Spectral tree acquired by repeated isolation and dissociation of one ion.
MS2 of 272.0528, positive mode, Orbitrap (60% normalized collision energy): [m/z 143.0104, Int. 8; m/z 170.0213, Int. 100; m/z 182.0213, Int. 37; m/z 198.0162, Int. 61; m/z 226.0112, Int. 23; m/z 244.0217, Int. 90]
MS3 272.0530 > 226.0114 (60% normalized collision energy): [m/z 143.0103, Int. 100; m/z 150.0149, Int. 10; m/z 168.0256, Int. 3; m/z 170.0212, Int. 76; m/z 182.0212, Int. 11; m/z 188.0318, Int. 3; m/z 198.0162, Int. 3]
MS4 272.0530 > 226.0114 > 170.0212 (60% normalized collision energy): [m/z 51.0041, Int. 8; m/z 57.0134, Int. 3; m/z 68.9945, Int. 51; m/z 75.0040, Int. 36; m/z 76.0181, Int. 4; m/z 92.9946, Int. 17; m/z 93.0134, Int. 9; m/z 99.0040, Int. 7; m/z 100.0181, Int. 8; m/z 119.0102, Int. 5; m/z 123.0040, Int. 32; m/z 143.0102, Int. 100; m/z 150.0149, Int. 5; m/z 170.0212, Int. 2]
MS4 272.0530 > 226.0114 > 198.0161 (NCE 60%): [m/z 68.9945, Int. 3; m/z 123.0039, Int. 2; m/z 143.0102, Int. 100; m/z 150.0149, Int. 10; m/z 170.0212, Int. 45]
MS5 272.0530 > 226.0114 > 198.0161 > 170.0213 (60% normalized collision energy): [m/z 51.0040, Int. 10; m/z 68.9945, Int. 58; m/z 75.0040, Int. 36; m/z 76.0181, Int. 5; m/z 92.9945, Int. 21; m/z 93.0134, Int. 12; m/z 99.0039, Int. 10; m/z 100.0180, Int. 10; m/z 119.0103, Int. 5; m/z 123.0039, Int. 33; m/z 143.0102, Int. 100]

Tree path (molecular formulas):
C12H9F3NO3+ -(C2H6O)-> C10H3F3NO2+ -(C2O2)-> C8H3F3N+
C12H9F3NO3+ -(C2H6O)-> C10H3F3NO2+ -(CO)-> C9H3F3NO+ -(CO)-> C8H3F3N+
Question: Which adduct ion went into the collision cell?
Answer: [M+H]+
Question: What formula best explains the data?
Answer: C12H8F3NO3
Question: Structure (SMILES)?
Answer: CCOC(=O)c1c[nH]c2c(F)c(F)c(F)cc2c1=O
